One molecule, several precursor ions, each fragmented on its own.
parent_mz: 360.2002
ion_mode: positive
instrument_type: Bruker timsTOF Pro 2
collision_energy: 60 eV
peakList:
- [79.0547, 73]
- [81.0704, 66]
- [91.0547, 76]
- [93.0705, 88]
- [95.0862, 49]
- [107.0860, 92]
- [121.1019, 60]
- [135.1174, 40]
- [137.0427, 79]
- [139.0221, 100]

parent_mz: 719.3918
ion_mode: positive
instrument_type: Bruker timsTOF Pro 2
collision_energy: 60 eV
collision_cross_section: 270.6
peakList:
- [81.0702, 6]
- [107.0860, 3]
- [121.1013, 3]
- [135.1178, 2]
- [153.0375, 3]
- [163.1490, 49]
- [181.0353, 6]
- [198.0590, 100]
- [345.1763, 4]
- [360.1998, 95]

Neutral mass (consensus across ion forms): 359.1929 from 360.2002 as [M+H]+, 359.1923 from 719.3918 as [2M+H]+
1. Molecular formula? C21H29NO2S
2. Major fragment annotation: from the [2M+H]+ precursor, 360.1998 C21H30NO2S+, 198.0590 C9H12NO2S+, 163.1490 C12H19+, 153.0375 C8H9OS+, 81.0702 C6H9+
3. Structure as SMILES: CC(NC(=O)Cc1ccc(S(C)=O)cc1)C12CC3CC(CC(C3)C1)C2
